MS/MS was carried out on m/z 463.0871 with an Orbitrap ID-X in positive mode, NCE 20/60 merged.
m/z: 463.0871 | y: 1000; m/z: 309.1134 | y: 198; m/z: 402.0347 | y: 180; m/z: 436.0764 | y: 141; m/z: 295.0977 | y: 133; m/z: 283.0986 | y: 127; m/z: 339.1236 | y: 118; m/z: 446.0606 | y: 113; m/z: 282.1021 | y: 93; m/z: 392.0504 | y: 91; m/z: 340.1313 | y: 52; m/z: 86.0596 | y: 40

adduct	[M+H]+
neutral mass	462.0804
formula	C22H19BrN6O
neutral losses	H3N (ammonia) to 446.0606
class	Bipyridines and oligopyridines
groups	benzene ring; pyridine; morpholine; pyrimidine; aryl bromide
smiles	Nc1ncnc2nc(-c3ccc(N4CCOCC4)nc3)cc(-c3cccc(Br)c3)c12
